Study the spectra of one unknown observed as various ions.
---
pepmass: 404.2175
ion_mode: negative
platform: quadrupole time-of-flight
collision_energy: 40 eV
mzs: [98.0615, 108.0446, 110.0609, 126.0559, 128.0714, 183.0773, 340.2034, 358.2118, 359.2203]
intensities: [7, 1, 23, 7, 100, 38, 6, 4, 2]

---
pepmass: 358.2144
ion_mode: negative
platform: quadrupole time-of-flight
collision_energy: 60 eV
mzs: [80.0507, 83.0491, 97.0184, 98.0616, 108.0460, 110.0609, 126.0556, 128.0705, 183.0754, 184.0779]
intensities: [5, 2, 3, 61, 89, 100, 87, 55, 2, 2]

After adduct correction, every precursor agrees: 359.2193 from 404.2175 as [M+HCOO]-; 359.2217 from 358.2144 as [M-H]-.
1. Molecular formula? C20H29N3O3
2. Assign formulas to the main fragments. from the [M-H]- precursor, 128.0705 C6H10NO2-; 126.0556 C6H8NO2-; 110.0609 C6H8NO-; 108.0460 C6H6NO-; 98.0616 C5H8NO-
3. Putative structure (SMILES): NC(=O)C1(CNC(=O)N2CCC(Cc3ccccc3)CC2)CCOCC1
